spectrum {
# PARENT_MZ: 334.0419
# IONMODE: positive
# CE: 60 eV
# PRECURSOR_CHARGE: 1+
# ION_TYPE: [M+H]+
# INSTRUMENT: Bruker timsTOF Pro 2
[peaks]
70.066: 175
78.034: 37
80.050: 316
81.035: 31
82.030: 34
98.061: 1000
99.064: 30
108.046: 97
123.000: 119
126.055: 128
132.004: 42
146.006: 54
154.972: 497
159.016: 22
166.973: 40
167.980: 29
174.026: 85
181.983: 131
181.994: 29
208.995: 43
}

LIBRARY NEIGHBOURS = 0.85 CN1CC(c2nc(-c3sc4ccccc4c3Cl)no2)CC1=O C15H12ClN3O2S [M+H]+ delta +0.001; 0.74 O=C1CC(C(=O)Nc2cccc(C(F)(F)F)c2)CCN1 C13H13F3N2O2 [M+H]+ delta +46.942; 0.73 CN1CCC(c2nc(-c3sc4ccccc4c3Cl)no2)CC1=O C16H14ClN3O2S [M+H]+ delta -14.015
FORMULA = C15H12ClN3O2S
NAME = 4-[3-(3-chloro-1-benzothiophen-2-yl)-1,2,4-oxadiazol-5-yl]piperidin-2-one
SMILES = O=C1CC(c2nc(-c3sc4ccccc4c3Cl)no2)CCN1
